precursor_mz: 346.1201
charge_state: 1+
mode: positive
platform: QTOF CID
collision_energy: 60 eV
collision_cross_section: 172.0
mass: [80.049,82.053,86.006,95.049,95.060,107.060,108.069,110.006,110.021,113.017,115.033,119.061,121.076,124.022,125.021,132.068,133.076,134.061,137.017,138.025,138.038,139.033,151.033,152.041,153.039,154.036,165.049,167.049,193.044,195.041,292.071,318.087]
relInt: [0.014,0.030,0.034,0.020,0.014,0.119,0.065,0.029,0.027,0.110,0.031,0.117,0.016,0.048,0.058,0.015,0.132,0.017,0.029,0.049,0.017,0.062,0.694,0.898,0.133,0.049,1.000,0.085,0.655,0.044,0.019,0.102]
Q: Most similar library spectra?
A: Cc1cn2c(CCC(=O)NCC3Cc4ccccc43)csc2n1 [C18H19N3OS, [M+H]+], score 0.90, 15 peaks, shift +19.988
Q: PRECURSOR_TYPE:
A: [M+H]+
Q: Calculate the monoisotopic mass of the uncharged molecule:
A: 345.1123
Q: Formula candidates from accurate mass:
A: C19H20ClNO3 (-1.0 ppm), C10H22ClFN5O3P (-1.3 ppm), C15H18F3N3OS (+1.6 ppm), C16H19F3NO2P (+6.6 ppm); 74 CHNOPSFCl formulas within 10 ppm
Q: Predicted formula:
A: C15H18F3N3OS
Q: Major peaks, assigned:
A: 318.087 C13H15F3N3OS+, 193.044 C9H9N2OS+, 139.033 C6H7N2S+
Q: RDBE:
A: 7
Q: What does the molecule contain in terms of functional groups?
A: amide; imidazole; thiazole; trifluoromethyl
Q: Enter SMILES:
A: C(CC(=O)N(CC(F)(F)F)C1CCC1)c1csc2nc(C)cn12
Q: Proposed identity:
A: N-cyclobutyl-3-{6-methylimidazo[2,1-b][1,3]thiazol-3-yl}-N-(2,2,2-trifluoroethyl)propanamide
